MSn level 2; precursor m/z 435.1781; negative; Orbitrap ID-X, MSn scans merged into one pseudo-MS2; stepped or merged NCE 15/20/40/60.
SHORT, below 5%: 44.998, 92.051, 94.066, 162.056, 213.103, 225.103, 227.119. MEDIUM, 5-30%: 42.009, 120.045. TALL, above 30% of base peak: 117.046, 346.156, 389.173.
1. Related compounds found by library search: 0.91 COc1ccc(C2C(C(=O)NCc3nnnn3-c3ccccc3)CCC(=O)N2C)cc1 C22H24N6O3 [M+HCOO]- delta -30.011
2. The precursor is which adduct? [M+HCOO]-
3. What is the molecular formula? C21H22N6O2
4. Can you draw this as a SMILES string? c1(CNC(=O)C2CCCCN2C(=O)c2ccccc2)nnnn1-c1ccccc1
